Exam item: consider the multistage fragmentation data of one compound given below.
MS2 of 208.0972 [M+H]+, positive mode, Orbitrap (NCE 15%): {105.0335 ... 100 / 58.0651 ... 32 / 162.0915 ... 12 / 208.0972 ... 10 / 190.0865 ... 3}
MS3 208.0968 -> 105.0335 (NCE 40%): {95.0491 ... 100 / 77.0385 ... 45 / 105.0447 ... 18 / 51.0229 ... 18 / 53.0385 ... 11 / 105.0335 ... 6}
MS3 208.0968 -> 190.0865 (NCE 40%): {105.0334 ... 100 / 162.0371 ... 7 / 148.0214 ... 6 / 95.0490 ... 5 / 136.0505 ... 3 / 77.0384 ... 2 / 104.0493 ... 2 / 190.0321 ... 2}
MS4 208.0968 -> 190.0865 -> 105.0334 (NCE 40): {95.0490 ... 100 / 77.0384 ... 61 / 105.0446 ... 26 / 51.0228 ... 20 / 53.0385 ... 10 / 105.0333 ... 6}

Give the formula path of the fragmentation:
C11H14NO3+ -(C4H9NO2)-> C7H5O+
C11H14NO3+ -(H2O)-> C11H12NO2+ -(C4H7NO)-> C7H5O+
Neutral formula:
C11H13NO3
Translate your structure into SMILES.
CC(C)(NC(=O)c1ccccc1)C(=O)O
Structure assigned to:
N-benzoyl-2-methylalanine
